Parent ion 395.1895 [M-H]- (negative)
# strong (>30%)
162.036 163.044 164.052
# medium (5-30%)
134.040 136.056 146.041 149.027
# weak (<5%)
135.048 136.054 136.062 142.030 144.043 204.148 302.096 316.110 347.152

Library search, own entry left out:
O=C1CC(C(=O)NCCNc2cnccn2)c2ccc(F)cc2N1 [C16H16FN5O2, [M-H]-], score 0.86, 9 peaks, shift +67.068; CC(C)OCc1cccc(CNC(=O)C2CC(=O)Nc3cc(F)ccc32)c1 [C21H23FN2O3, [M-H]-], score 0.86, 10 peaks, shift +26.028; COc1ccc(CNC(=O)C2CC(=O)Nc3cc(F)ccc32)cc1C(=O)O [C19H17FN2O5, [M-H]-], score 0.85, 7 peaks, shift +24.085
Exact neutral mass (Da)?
396.1962
MolecularFormula:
C22H25FN4O2
Annotate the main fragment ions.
164.052 C9H7FNO-; 162.036 C9H5FNO-; 146.041 C9H5FN-; 136.056 C8H7FN-; 134.040 C8H5FN-
Which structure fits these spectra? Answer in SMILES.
Cc1cc(NC(=O)c2cc3c(cc2F)NC(=O)CC3)cc(N2CCN(C)CC2)c1
Any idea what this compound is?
7-fluoro-N-[3-methyl-5-(4-methylpiperazin-1-yl)phenyl]-2-oxo-1,2,3,4-tetrahydroquinoline-6-carboxamide
Instrument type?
Bruker timsTOF Pro 2
CE:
60 eV
Collision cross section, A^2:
213.8
